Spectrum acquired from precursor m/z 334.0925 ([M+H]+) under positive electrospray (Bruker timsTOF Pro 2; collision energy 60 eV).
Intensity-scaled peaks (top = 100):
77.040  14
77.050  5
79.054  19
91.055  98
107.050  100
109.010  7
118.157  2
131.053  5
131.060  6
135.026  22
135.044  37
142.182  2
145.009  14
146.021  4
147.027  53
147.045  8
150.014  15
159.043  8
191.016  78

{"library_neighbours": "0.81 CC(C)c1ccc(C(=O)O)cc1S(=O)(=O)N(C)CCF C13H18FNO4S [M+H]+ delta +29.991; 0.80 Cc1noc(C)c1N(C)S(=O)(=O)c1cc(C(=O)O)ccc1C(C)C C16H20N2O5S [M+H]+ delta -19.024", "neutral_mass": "333.0846", "formula": "C14H17F2NO4S", "smiles": "CC(C)c1ccc(C(=O)O)cc1S(=O)(=O)N1CC(F)C(F)C1"}
